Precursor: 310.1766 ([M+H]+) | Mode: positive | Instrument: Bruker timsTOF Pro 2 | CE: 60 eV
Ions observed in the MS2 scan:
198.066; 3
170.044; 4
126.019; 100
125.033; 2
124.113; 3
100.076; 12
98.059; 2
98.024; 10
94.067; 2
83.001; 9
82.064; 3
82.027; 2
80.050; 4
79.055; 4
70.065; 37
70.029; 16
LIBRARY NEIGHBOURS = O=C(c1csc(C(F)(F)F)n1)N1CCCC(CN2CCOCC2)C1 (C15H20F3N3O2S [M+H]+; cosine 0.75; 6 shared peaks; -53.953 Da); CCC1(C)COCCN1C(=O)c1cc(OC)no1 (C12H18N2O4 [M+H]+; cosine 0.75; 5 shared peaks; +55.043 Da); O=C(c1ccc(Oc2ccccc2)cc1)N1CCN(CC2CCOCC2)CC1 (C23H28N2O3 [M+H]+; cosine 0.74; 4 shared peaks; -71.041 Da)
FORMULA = C15H23N3O4
PRECURSOR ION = C15H24N3O4+
FRAGMENTS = 126.019 C5H4NO3+; 100.076 C5H10NO+; 98.024 C4H4NO2+; 70.065 C4H8N+; 70.029 C3H4NO+
DIAGNOSTIC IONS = 100.076 = methylene-morpholinium
NAME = (cyclopropylmethyl)({[4-(3-methoxy-1,2-oxazole-5-carbonyl)morpholin-2-yl]methyl})methylamine
SMILES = C1(CN(C)CC2CN(C(=O)c3cc(OC)no3)CCO2)CC1
